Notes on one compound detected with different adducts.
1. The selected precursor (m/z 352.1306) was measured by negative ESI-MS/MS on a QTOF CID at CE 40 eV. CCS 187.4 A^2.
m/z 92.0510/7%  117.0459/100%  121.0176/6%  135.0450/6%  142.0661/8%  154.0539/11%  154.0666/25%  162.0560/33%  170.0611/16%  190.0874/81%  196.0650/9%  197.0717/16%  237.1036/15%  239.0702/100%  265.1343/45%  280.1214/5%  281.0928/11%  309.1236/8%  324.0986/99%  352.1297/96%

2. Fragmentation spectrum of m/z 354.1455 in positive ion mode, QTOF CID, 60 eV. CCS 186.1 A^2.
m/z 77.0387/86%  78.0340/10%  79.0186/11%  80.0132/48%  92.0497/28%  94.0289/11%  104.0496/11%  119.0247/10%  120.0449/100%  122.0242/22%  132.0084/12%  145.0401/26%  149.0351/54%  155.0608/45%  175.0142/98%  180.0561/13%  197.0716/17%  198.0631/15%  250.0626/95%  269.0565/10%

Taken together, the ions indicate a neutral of 353.1379 from 352.1306 as [M-H]-; 353.1382 from 354.1455 as [M+H]+.
Q: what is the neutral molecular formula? C19H19N3O4
Determine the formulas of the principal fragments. from the [M+H]+ precursor, 250.0626 C14H8N3O2+; 175.0142 C8H3N2O3+; 149.0351 C7H5N2O2+; 92.0497 C6H6N+; 77.0387 C6H5+
Top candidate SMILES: Cc1oc2[nH]c(=O)n(-c3ccccc3)c(=O)c2c1C(=O)NCC1CCC1
